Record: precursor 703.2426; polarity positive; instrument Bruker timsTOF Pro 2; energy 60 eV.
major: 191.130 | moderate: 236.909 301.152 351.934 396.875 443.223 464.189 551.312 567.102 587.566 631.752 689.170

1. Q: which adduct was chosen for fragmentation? [2M+H]+
2. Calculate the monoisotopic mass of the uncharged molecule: 351.1165
3. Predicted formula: C15H18FN5O2S
4. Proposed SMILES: C1CC1n1cnnc1C1CCCN(S(=O)(=O)c2cncc(F)c2)C1
5. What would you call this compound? 3-{[3-(4-cyclopropyl-4H-1,2,4-triazol-3-yl)piperidin-1-yl]sulfonyl}-5-fluoropyridine
